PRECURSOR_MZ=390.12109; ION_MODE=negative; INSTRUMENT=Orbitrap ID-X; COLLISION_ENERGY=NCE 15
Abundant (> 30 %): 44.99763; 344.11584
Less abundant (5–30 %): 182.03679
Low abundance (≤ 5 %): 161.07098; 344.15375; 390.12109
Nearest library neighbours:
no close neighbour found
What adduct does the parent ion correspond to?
[M+HCOO]-
Which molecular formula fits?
C18H20ClN3O2
SMILES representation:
Cn1nc2c(cc1=O)CC(NC(=O)CCc1cccc(Cl)c1)CC2
